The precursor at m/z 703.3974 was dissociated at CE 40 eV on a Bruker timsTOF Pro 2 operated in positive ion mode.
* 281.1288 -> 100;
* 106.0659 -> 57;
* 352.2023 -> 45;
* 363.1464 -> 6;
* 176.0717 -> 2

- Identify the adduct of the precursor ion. [2M+H]+
- Monoisotopic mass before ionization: 351.1947
- Give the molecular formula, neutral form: C21H25N3O2
- Major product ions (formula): 352.2023 C21H26N3O2+, 281.1288 C17H17N2O2+, 106.0659 C7H8N+
- Functional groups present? amide; tertiary amine; benzene ring; pyrrolidine
- Deduced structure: O=C(Cc1ccccc1)NCC(=O)Nc1ccc(CN2CCCC2)cc1
